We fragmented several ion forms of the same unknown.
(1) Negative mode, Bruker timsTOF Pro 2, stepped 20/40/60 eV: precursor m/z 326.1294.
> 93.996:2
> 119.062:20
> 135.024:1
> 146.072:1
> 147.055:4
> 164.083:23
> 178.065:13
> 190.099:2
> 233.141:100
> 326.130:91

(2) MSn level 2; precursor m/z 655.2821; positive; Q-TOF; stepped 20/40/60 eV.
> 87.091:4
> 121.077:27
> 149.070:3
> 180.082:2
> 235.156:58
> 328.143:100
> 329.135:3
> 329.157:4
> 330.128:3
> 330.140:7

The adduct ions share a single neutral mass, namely 327.1367 from 326.1294 as [M-H]-, 327.1374 from 655.2821 as [2M+H]+.
Deduce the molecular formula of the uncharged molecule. C13H21N5O3S
Annotated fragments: from the [M-H]- precursor, 233.141 C12H17N4O-, 178.065 C5H12N3O2S-, 164.083 C8H10N3O-, 147.055 C8H7N2O-, 119.062 C7H7N2-
Give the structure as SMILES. CNS(=O)(=O)N1CCN(C(=O)C2CCc3cn[nH]c3C2)CC1
